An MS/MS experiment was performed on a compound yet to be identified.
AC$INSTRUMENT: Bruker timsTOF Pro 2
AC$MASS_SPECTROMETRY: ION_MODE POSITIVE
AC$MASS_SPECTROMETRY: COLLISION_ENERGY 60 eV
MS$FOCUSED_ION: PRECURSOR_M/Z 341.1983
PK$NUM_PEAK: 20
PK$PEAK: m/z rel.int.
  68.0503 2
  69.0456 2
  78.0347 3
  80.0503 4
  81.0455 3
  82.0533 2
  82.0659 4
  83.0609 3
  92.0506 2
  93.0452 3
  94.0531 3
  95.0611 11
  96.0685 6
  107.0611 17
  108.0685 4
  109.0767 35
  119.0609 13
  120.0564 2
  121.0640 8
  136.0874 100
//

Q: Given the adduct [M+H]+, what is the neutral mass? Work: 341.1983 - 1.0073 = 340.1910 Da.
Even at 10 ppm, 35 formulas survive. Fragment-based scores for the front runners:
C12H24N10S +1.2 ppm, 100%
C19H24N4O2 +3.2 ppm, 100%
C14H25ClN8 +5.7 ppm, 100%
C14H22F2N8 -7.4 ppm, 100%
Tie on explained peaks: C19H24N4O2 vs C12H24N10S. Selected C19H24N4O2 at +3.2 ppm, RDBE 10.
Annotated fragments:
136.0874 C7H10N3+, loss of C12H15NO2
121.0640 C8H9O+, loss of C11H16N4O
119.0609 C7H7N2+, loss of C12H18N2O2
107.0611 C6H7N2+, loss of C13H18N2O2
95.0611 C5H7N2+, loss of C14H18N2O2
Rough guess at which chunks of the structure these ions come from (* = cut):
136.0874 *Cc1cnc(N(C)C)nc1
95.0611 *Cc1cnc(*)nc1
Conclusion: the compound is CN(C)c1ncc(CN2CCCC2c2cccc3c2OCCO3)cn1, formula C19H24N4O2.
